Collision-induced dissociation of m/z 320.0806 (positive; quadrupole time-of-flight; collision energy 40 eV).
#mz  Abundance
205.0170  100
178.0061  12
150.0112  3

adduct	[M+H]+
candidate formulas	C13H19ClNO4P (-2.2 ppm), C11H7F2N9O (-2.6 ppm), C15H14ClN3O3 (+3.0 ppm), C14H14N3O4P (+3.5 ppm), C10H14FN5O4S (-5.4 ppm); 68 CHNOPSFCl formulas within 10 ppm
formula	C15H14ClN3O3
precursor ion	C15H15ClN3O3+
smiles	O=C(O)C1CCN(C(=O)c2c[nH]nc2-c2ccccc2Cl)C1
